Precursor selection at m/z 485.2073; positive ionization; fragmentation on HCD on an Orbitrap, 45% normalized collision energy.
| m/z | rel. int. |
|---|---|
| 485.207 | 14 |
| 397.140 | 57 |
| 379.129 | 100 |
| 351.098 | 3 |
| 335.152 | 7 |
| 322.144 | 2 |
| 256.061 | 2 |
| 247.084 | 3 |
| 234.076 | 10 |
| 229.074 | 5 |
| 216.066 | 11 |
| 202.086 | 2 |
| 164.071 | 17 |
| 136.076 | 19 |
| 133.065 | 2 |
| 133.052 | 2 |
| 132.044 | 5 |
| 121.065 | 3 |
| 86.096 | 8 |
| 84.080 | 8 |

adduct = [M+H]+
neutral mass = 484.1998
precursor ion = C29H29N2O5+
formula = C29H28N2O5
groups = amide, ketone, methoxy, benzene ring, pyridine
smiles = CCOc1ccc2c(c1)c(=O)c(C(=O)c1ccc(CC)cc1)cn2CC(=O)Nc1ccccc1OC
